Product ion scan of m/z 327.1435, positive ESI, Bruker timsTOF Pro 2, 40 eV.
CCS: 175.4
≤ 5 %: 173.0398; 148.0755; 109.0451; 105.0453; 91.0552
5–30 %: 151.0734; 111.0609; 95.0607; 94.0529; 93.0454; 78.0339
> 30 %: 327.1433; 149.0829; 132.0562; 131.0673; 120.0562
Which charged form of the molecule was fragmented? [M+H]+. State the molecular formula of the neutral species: C15H17F3N4O. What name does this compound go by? N-({[1,2,4]triazolo[4,3-a]pyridin-3-yl}methyl)-3-(trifluoromethyl)cyclohexane-1-carboxamide. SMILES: O=C(NCc1nnc2ccccn12)C1CCCC(C(F)(F)F)C1.
